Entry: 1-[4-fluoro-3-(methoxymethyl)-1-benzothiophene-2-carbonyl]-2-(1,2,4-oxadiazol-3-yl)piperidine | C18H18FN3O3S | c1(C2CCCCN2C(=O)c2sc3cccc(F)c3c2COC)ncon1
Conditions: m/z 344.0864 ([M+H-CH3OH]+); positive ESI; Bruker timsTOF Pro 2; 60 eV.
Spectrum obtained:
# major (> 30 %)
165.017 [C9H6FS+] / 164.009 [C9H5FS+] / 178.013 [C9H5FNS+] / 193.012 [C10H6FOS+] / 190.012 [C10H5FNS+]
# moderate (5–30 %)
145.012 / 206.007 [C10H5FNOS+] / 151.002 [C8H4FS+] / 205.023 / 158.007 / 153.018 [C8H6FS+] / 107.030
